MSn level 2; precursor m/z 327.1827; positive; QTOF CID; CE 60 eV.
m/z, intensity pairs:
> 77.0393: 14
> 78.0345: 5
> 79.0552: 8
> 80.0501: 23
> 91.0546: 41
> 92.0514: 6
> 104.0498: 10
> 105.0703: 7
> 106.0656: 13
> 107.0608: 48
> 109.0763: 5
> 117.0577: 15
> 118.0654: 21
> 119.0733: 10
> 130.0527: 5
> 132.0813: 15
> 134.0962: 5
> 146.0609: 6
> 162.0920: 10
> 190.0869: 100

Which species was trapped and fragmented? [M+H]+. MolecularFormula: C18H22N4O2. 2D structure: CN(Cc1ccc(N)nc1)C(=O)c1ccc(N2CCOCC2)cc1.
